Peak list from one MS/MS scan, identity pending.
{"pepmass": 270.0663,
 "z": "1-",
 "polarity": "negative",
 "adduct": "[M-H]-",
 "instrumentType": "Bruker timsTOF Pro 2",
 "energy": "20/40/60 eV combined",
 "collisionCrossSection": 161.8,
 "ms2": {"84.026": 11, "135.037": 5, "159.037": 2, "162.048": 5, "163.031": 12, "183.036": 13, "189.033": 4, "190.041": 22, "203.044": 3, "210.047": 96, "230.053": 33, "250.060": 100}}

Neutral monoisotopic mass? 271.0733
Elemental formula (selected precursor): C12H8F4N3-
Fragment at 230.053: C12H6F2N3-
Identify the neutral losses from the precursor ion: FH (hydrogen fluoride) to 250.060
Chemical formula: C12H9F4N3
Structure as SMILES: Fc1ccc2ncnc(NC3CC3C(F)(F)F)c2c1
